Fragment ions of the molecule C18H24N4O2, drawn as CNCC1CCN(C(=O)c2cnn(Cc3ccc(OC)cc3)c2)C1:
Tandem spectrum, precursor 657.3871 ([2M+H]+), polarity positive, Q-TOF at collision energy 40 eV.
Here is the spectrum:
strong (>30%): 329.198 [C18H25N4O2+]
medium (5-30%): 121.065 [C8H9O+] 141.103 [C7H13N2O+] 215.082 [C12H11N2O2+]
